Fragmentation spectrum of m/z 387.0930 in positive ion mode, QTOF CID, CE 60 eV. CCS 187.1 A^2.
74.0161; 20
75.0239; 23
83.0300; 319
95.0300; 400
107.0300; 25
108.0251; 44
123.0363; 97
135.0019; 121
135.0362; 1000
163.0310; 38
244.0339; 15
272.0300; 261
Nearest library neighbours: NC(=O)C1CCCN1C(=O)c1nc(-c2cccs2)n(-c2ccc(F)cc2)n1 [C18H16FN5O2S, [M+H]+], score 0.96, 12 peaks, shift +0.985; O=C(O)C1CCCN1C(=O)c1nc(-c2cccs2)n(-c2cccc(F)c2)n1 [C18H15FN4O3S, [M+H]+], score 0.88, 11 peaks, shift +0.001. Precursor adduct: [M+H]+. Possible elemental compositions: C16H18O11 (+2.1 ppm), C18H15FN4O3S (+2.2 ppm), C10H20F2O13 (-3.8 ppm), C9H18F4N4O6S (-6.7 ppm), C22H17ClF2O2 (-7.2 ppm); 183 CHNOPSFCl formulas within 10 ppm. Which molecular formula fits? C18H15FN4O3S. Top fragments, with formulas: 272.0300 C13H7FN3OS+, 95.0300 C6H4F+. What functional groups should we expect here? carboxylic acid, amide, benzene ring, pyrrolidine, thiophene, aryl fluoride. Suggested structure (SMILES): O=C(O)C1CCCN1C(=O)c1nc(-c2cccs2)n(-c2ccc(F)cc2)n1. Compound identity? (2R)-1-[1-(4-fluorophenyl)-5-(thiophen-2-yl)-1H-1,2,4-triazole-3-carbonyl]pyrrolidine-2-carboxylic acid.
